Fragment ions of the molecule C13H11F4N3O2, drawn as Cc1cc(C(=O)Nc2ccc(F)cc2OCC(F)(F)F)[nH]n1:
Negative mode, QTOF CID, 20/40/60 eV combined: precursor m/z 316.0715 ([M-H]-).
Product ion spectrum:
- +++ >30%: 256.0526 [C13H7FN3O2-] / 216.0581 [C11H7FN3O-] / 125.0284 [C6H4FNO-]
- ++ 5-30%: 316.0723 [C13H10F4N3O2-] / 232.0530 [C11H7FN3O2-] / 148.0209 [C8H3FNO-] / 127.0321 / 120.0258 [C7H3FN-]
CCS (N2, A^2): 163.8
